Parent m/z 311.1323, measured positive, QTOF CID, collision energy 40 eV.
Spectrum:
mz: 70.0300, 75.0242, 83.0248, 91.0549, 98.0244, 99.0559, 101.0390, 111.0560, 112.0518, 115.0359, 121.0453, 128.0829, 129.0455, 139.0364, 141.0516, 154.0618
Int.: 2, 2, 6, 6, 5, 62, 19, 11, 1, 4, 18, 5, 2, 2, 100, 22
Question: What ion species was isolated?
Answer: [M+H]+
Question: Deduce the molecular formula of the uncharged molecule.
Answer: C14H16F2N4O2
Question: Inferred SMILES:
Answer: CC(NC(=O)NCCc1nc(C)no1)c1ccc(F)c(F)c1
